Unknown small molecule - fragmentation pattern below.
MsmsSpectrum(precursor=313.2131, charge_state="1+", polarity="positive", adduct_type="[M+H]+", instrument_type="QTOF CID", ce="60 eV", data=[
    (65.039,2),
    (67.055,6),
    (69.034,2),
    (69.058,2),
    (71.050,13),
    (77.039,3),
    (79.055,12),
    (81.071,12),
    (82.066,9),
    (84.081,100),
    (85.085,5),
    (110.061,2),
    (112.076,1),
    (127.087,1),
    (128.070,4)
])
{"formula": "C16H28N2O4", "smiles": "O=C(NC1CCCOCC1)N1CCC(OC2CCOC2)CC1"}
